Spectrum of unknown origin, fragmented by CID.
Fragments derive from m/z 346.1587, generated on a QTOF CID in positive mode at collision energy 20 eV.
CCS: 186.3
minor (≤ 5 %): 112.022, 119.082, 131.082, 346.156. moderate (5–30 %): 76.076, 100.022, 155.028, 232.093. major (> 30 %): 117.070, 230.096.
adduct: [M+H]+
formula: C18H23N3O2S
smiles: Cc1ncc(CNC(=O)N(CCCO)C2CCc3ccccc32)s1
name: 1-(2,3-dihydro-1H-inden-1-yl)-1-(3-hydroxypropyl)-3-[(2-methyl-1,3-thiazol-5-yl)methyl]urea
